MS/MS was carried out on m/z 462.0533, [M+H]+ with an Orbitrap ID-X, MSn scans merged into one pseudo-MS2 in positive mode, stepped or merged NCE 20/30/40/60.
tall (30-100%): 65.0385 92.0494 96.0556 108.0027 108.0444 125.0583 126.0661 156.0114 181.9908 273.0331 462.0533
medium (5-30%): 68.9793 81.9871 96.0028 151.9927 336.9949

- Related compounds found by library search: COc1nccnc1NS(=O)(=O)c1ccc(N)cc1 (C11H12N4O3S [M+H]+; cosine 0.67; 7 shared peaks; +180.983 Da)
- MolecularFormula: C18H15N5O6S2
- Ion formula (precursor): C18H16N5O6S2+
- Detected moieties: amide; methoxy; nitro; sulfonamide; benzene ring; thiophene
- What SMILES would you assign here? COc1nccnc1NS(=O)(=O)c1ccc(NC(=O)C=Cc2ccc([N+](=O)[O-])s2)cc1
- What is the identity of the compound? Necrosulfonamide
